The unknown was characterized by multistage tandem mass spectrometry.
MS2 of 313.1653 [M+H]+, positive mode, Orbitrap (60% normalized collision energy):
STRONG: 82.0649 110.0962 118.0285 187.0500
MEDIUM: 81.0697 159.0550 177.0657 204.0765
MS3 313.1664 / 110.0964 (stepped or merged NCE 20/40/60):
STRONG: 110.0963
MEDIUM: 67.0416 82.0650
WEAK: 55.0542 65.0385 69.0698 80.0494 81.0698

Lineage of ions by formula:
C17H21N4O2+, minus C10H9N3O2 gives C7H12N+
What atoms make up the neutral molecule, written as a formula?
C17H20N4O2
Structure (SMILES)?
Cc1nc2cc(C(=O)NC3CCNC34CCC4)ccc2c(=O)[nH]1
